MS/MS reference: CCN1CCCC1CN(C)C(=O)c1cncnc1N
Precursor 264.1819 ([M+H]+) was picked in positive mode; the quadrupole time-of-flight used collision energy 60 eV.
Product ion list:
84.082 100 C5H10N+
122.036 86 C5H4N3O+
94.041 71 C4H4N3+
112.113 65 C7H14N+
98.098 45 C6H12N+
95.025 29
82.066 13 C5H8N+
110.097 8 C7H12N+
68.014 7 C3H2NO+
70.066 6 C4H8N+
96.081 5 C6H10N+
67.030 5
CCS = 161.1
